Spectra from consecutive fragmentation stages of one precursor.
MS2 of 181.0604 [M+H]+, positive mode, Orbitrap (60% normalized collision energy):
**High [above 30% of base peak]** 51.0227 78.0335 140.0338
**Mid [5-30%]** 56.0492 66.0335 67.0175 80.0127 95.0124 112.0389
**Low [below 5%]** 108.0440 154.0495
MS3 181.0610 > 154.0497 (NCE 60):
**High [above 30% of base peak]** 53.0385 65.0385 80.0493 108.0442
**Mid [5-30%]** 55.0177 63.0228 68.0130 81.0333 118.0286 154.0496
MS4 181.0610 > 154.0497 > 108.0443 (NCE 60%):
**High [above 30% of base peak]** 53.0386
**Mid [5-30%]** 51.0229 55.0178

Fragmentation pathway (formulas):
C8H9N2O3+ -(CHN)-> C7H8NO3+ -(CH2O2)-> C6H6NO+
FORMULA: C8H8N2O3
SMILES: CNC(=O)c1ccc(C(=O)O)cn1
NAME: 6-(methylcarbamoyl)pyridine-3-carboxylic acid
